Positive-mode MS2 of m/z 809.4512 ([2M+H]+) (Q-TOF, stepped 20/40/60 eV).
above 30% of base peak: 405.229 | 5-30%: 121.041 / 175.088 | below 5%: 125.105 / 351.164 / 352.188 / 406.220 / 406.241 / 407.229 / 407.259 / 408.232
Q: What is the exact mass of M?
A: 404.2212
Q: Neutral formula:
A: C24H28N4O2
Q: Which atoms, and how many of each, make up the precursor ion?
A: C48H57N8O4+
Q: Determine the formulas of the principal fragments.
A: 405.229 C24H29N4O2+, 175.088 C10H11N2O+, 121.041 C6H5N2O+
Q: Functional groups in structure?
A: amide; methoxy; benzene ring; pyridine; indole; piperidine
Q: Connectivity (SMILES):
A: COc1ccc2[nH]cc(C3CCN(C(=O)c4ccc(NCC5CC5)nc4)CC3)c2c1
